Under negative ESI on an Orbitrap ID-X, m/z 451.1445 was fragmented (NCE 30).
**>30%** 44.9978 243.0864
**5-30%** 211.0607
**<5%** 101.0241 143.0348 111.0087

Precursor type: [M+HCOO]-
What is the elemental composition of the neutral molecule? C17H26O11
What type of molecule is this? Lipids and lipid-like molecules > Prenol lipids > Terpene glycosides
Natural-product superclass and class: Terpenoids > Monoterpenoids
Give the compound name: 6beta-hydroxyloganin
Give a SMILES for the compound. COC(=O)C1=COC(OC2OC(CO)C(O)C(O)C2O)C2C(C)C(O)C(O)C12
Detected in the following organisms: Nyctanthes arbor-tristis, Citharexylum spinosum and 3 more
